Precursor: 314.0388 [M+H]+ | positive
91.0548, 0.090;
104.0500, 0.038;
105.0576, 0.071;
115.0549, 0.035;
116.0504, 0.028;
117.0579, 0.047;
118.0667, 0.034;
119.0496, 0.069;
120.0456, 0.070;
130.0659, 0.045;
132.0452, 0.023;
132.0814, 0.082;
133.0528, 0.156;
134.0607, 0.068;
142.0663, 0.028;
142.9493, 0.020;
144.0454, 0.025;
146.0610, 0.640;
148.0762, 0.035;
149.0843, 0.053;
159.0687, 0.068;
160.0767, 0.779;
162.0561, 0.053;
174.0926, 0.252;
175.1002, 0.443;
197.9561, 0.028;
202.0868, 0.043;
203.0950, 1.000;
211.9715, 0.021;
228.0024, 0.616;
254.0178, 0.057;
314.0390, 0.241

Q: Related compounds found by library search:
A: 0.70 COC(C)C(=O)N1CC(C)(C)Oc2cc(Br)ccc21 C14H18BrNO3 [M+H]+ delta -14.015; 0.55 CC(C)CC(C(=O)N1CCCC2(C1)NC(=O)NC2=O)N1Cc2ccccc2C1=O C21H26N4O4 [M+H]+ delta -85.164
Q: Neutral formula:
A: C13H16BrNO3
Q: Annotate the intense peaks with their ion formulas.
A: 228.0024 C9H11BrNO+; 203.0950 C12H13NO2+; 175.1002 C11H13NO+; 160.0767 C10H10NO+; 146.0610 C9H8NO+
Q: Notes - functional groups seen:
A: amide; methoxy; benzene ring; aryl bromide
Q: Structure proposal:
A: COC(C)C(=O)N1CC(C)Oc2ccc(Br)cc21
Q: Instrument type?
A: Bruker timsTOF Pro 2
Q: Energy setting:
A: stepped 20/40/60 eV
Q: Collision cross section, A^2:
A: 159.3
